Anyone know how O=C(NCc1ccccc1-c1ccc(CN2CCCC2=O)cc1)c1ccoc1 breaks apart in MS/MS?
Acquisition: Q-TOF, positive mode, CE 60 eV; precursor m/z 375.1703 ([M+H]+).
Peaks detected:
'70.065' '4' / '81.033' '10' / '95.013' '13' / '98.060' '4' / '177.070' '3' / '178.078' '71' / '179.086' '100'
